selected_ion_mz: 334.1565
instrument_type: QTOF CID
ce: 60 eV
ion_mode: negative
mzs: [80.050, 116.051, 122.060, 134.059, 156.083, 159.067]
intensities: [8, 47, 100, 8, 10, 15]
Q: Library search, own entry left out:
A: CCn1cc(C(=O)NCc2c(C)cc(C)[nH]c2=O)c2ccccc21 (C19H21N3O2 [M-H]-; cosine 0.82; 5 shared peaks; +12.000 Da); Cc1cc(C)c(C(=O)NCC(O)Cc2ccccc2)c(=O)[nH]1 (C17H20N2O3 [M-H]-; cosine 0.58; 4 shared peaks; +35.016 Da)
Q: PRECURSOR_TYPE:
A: [M-H]-
Q: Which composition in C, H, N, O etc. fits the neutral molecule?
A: C20H21N3O2
Q: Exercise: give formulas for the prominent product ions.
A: 159.067 C10H9NO-, 134.059 C8H8NO-, 122.060 C7H8NO-, 116.051 C8H6N-, 80.050 C5H6N-
Q: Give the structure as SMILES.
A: C=CCn1cc(C(=O)NCc2c(C)cc(C)[nH]c2=O)c2ccccc21
